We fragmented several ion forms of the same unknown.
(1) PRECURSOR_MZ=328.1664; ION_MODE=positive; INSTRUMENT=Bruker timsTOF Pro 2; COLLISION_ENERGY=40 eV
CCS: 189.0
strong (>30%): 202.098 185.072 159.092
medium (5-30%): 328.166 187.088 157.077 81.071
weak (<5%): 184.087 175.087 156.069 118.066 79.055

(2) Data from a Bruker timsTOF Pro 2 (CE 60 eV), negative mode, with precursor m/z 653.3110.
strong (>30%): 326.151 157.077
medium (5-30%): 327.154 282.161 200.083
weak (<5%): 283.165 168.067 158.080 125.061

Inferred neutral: 327.1591 from 328.1664 as [M+H]+, 327.1591 from 653.3110 as [2M-H]-
- Formula: C18H21N3O3
- Key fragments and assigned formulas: from the [M+H]+ precursor, 202.098 C11H12N3O+; 187.088 C11H11N2O+; 185.072 C11H9N2O+; 159.092 C10H11N2+; 157.077 C10H9N2+
- SMILES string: Cc1nc2ccc(C(=O)NC3CCC(C(=O)O)CC3)cc2nc1C
- What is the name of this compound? 4-(2,3-dimethylquinoxaline-6-amido)cyclohexane-1-carboxylic acid
